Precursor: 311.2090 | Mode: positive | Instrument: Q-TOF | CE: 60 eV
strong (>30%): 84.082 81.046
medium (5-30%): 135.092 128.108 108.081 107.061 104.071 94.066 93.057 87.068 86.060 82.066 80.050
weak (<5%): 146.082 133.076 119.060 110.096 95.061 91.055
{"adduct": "[M+H]+", "formula": "C15H26N4O3", "groups": "amide; tertiary amine; morpholine; pyrazole", "smiles": "CN(C)C(=O)COCC1CN(Cc2cc[nH]n2)CC(C)(C)O1", "name": "2-({6,6-dimethyl-4-[(1H-pyrazol-3-yl)methyl]morpholin-2-yl}methoxy)-N,N-dimethylacetamide"}
